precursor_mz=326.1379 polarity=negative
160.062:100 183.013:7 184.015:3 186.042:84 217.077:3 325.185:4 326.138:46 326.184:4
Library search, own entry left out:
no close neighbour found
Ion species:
[M-H]-
Monoisotopic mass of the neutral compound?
327.1444
Possible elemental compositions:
C13H26ClNO6 (+1.0 ppm), C12H26NO7P (+1.5 ppm), C15H17N7O2 (+2.5 ppm), C12H23F2N3O3S (+7.2 ppm), C23H18FN (+8.7 ppm); 44 CHNOPSFCl formulas within 10 ppm
Which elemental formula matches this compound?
C15H17N7O2
In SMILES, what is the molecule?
Cc1noc(C)c1CN(C)C(=O)Nc1cnn(-c2ncccn2)c1
MS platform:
Bruker timsTOF Pro 2
CE:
20/40/60 eV combined
CCS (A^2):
195.1
